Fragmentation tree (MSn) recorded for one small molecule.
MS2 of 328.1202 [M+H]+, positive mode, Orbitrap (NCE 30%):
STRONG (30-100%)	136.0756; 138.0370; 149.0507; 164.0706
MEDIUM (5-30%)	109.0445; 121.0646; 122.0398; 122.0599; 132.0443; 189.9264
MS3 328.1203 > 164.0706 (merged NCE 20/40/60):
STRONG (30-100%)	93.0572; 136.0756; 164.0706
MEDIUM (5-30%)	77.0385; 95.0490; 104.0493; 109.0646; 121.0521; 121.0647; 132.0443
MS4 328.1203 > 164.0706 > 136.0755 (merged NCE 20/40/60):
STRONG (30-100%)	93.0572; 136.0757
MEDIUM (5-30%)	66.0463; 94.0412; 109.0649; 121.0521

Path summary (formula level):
C16H15FN5O2+ -(C7H5FN4)-> C9H10NO2+ -(CO)-> C8H10NO+
formula	C16H14FN5O2
smiles	COc1ccccc1NC(=O)Cn1nnc(-c2ccccc2F)n1
